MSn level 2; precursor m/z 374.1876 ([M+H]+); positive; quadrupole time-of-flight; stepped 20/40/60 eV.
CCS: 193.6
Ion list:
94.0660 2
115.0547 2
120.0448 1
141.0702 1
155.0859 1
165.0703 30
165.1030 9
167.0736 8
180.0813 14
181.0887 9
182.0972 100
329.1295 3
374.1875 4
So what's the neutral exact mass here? 373.1790
Assign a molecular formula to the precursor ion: C23H24N3O2+
Assigned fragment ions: 182.0972 C13H12N+, 181.0887 C13H11N+, 180.0813 C13H10N+, 167.0736 C12H9N+, 165.1030 C9H13N2O+, 165.0703 C13H9+
m/z 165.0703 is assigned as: C13H9+
Precursor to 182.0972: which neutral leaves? C10H12N2O2
What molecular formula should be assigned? C23H23N3O2
double_bond_equivalents: 14
Functional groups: amide; aniline nitrogen; benzene ring
Please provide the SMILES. CCNC(=O)c1cccc(NC(=O)CNc2ccccc2-c2ccccc2)c1
